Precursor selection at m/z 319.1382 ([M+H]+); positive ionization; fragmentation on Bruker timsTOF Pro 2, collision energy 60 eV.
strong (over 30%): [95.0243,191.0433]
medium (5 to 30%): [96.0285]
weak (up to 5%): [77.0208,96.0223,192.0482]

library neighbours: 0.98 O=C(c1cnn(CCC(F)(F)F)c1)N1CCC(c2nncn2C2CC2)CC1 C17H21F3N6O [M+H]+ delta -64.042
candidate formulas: C13H17F3N4O2 (+1.8 ppm), C9H19N8O3P (-2.7 ppm), C9H24Cl2N6O2 (-9.0 ppm); 45 CHNOPSFCl formulas within 10 ppm
formula: C13H17F3N4O2
precursor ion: C13H18F3N4O2+
fragments: 191.0433 C7H6F3N2O+, 95.0243 C4H3N2O+
groups: amide; lactam; pyrazole; trifluoromethyl
smiles: CC1C(=O)NCCCN1C(=O)c1cnn(CCC(F)(F)F)c1
